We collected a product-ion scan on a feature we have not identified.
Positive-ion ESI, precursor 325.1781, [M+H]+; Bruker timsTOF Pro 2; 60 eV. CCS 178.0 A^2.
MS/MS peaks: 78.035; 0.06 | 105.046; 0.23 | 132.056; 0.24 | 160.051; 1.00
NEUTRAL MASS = 324.1699
FORMULA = C17H20N6O
SMILES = Cc1ccn2ncc(C(=O)N3CCCC(c4cc(C)[nH]n4)C3)c2n1
